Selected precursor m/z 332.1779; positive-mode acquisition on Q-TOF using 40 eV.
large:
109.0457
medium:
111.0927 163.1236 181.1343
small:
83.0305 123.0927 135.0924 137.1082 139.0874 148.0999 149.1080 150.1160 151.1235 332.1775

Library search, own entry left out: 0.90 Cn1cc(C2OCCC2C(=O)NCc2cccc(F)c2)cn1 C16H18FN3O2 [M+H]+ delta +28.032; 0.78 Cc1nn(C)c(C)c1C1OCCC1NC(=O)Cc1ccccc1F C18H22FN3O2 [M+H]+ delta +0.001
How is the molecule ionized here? [M+H]+
Candidate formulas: C11H22FN9S (+1.0 ppm), C18H22FN3O2 (+3.1 ppm), C21H21N3O (+6.5 ppm); 36 CHNOPSFCl formulas within 10 ppm
Formula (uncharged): C18H22FN3O2
Annotated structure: Cc1nn(C)c(C)c1C1OCCC1C(=O)NCc1ccc(F)cc1
